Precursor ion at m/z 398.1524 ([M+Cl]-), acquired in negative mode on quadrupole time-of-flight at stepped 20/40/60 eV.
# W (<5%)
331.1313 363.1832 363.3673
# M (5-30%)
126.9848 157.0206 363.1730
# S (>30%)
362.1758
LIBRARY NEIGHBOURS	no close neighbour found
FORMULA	C18H26ClN5O
SMILES	CCN1CCCC(CN(C)C(=O)c2cc(Cl)c[nH]2)C1c1cnn(C)c1
